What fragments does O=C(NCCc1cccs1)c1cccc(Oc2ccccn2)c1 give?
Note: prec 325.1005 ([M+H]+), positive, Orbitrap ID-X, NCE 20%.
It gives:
| MZ | rel. int. | Ion |
| ---: | ---: | ---: |
| 111.026 | 27 | C6H7S+ |
| 198.055 | 100 | C12H8NO2+ |
| 215.082 | 51 | C12H11N2O2+ |
| 325.101 | 32 | C18H17N2O2S+ |
